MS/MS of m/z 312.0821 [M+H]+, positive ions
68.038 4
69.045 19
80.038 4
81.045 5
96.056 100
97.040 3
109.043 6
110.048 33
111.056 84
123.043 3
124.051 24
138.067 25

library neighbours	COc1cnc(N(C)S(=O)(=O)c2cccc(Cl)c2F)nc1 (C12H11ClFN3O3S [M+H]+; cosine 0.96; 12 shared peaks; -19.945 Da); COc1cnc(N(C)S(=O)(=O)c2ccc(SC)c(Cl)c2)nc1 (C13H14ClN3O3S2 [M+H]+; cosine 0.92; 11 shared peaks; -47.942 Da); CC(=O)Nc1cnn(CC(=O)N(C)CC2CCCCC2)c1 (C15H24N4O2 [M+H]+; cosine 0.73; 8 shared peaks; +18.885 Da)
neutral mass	311.0740
formula	C13H14FN3O3S
precursor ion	C13H15FN3O3S+
fragments	138.067 C6H8N3O+, 124.051 C5H6N3O+, 111.056 C5H7N2O+, 110.048 C5H6N2O+, 96.056 C4H6N3+, 69.045 C3H5N2+, 68.038 C3H4N2+
smiles	S(=O)(=O)(c1cccc(F)c1C)N(C)c1ncc(OC)cn1
name	3-fluoro-N-(5-methoxypyrimidin-2-yl)-N,2-dimethylbenzene-1-sulfonamide
instrument	Bruker timsTOF Pro 2
collision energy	60 eV
ccs	163.4
